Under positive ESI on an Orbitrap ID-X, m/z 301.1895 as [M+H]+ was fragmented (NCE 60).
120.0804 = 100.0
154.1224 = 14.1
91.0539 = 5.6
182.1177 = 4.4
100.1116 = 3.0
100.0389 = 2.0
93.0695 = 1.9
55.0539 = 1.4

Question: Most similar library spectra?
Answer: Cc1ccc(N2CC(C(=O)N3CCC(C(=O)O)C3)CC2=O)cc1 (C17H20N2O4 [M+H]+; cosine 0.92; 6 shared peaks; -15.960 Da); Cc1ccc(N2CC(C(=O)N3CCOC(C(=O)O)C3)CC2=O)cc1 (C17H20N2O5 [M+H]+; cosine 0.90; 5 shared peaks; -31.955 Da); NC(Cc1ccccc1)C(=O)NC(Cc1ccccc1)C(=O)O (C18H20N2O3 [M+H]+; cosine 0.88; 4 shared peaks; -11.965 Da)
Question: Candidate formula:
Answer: C18H24N2O2
Question: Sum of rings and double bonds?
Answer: 8
Question: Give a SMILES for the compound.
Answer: Cc1ccccc1N1CC(C(=O)N2CCCCCC2)CC1=O
